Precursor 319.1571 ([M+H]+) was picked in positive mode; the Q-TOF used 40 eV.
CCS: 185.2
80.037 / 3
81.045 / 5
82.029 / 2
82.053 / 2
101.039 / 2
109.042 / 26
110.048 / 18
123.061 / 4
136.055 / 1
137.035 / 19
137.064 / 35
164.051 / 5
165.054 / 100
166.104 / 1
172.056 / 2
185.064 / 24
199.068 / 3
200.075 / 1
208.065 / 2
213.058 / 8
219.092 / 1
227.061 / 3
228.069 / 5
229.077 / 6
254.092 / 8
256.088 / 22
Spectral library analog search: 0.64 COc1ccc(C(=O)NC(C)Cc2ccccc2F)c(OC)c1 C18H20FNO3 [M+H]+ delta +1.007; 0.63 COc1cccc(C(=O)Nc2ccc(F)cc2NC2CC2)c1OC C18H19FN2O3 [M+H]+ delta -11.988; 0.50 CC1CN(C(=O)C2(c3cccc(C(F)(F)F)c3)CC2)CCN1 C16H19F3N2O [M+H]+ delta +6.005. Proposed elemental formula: C16H19FN4O2. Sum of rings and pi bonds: 9. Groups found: amide; methoxy; tertiary amine; benzene ring; aryl fluoride. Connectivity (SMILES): COc1ccc(C(=O)NCc2ccc(CN(C)C)c(F)c2)nn1.
